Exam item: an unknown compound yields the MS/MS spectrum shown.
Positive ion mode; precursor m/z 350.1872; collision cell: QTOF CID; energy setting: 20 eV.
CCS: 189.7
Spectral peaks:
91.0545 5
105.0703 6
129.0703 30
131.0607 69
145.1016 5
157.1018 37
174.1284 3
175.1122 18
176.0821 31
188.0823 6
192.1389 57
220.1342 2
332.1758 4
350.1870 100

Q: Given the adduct [M+H]+, what is the neutral mass? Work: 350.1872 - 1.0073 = 349.1799 Da.
10 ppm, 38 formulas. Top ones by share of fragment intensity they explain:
C18H24FN3O3 -0.7 ppm, 98%
C21H23N3O2 +2.6 ppm, 100%
C16H24ClN7 +5.0 ppm, 86%
C14H20FN9O +7.0 ppm, 99%
C18H27N3O2S -7.1 ppm, 98%
Preferred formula C21H23N3O2 -- +2.6 ppm, RDBE 12, strongest fragment support.
Peak-by-peak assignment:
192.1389 C12H18NO+, loss of C9H6N2O
188.0823 C10H10N3O+, loss of C11H14O
176.0821 C9H10N3O+, loss of C12H14O
175.1122 C12H15O+, loss of C9H9N3O
157.1018 C12H13+, loss of C9H11N3O2
131.0607 C8H7N2+, loss of C13H17NO2
129.0703 C10H9+, loss of C11H15N3O2
105.0703 C8H9+, loss of C13H15N3O2
91.0545 C7H7+, loss of C14H17N3O2
Here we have 2-[(4-cyanophenyl)amino]-N-[(4-phenyloxan-4-yl)methyl]acetamide, C21H23N3O2, whose SMILES is N#Cc1ccc(NCC(=O)NCC2(c3ccccc3)CCOCC2)cc1.
